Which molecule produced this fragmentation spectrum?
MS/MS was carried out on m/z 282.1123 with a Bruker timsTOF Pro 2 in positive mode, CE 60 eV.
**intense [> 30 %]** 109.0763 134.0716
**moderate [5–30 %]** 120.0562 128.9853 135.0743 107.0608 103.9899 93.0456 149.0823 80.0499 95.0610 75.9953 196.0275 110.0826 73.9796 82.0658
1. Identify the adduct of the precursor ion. [M+H]+
2. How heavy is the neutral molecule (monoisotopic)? 281.1043
3. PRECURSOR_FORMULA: C12H17ClN5O+
4. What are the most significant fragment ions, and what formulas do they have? 128.9853 C4H2ClN2O+; 120.0562 C6H6N3+; 109.0763 C6H9N2+; 107.0608 C6H7N2+; 95.0610 C5H7N2+; 93.0456 C5H5N2+; 80.0499 C5H6N+
5. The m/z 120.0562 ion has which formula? C6H6N3+
6. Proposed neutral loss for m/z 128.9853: C8H15N3
7. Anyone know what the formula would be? C12H16ClN5O
8. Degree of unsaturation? 7
9. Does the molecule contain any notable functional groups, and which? aniline nitrogen, pyrazole, pyrimidine, aryl chloride
10. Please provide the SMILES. CCOc1nc(Nc2c(C)nn(C)c2C)ncc1Cl
11. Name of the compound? 5-chloro-4-ethoxy-N-(1,3,5-trimethyl-1H-pyrazol-4-yl)pyrimidin-2-amine
